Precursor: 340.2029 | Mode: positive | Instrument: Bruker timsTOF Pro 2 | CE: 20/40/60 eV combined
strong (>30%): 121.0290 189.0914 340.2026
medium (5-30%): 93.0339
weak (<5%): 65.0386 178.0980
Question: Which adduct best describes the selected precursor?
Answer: [M+H]+
Question: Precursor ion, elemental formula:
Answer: C20H26N3O2+
Question: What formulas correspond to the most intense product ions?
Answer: 189.0914 C12H13O2+; 121.0290 C7H5O2+; 93.0339 C6H5O+
Question: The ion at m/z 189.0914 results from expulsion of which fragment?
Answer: C8H13N3
Question: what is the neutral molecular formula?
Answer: C20H25N3O2
Question: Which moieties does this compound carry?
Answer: amide; benzene ring; piperidine; pyrazole
Question: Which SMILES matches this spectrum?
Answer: O=C(c1ccc(OC2CCCC2)cc1)N1CCCC(c2ccn[nH]2)C1
